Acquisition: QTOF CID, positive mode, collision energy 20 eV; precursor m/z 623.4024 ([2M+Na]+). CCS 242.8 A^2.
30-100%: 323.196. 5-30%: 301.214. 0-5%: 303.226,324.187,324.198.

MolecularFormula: C16H24N6
What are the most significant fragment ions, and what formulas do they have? 323.196 C16H24N6Na+
